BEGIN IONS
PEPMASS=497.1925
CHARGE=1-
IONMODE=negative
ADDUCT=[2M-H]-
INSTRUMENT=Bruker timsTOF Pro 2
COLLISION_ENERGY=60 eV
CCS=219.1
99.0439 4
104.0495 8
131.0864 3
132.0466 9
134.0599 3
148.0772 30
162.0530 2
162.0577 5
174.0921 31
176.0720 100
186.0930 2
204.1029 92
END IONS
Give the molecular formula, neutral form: C13H15NO4
Write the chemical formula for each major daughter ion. 204.1029 C12H14NO2-; 176.0720 C10H10NO2-; 174.0921 C11H12NO-; 162.0577 C9H8NO2-; 148.0772 C9H10NO-; 132.0466 C8H6NO-; 104.0495 C7H6N-
Ring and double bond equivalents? 7
SMILES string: C1(C(=O)NC(C(=O)O)c2ccccc2)CCCO1
